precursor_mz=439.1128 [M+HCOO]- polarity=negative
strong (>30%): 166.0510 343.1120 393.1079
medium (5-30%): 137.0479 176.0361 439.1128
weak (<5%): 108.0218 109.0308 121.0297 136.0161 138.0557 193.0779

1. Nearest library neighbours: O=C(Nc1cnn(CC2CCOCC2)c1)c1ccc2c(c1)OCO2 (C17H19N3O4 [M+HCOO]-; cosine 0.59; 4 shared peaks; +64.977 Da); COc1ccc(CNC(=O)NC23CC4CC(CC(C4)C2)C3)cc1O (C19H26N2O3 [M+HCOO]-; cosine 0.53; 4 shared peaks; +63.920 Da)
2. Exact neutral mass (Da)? 394.1140
3. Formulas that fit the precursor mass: C10H20F2N4O10 (-0.4 ppm), C19H17F3N2O4 (+1.4 ppm), C12H28FN2O5PS2 (-3.9 ppm), C11H25Cl2FN6O2S (+6.4 ppm); 183 CHNOPSFCl formulas within 10 ppm
4. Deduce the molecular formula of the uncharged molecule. C19H17F3N2O4
5. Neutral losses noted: CH2O2 (formic acid from the adduct) to 393.1079
6. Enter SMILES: O=C(NCc1cc2c(cc1OC(F)F)OCO2)NC1CCc2cc(F)ccc21
7. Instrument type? Bruker timsTOF Pro 2
8. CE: stepped 20/40/60 eV
9. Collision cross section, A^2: 194.4
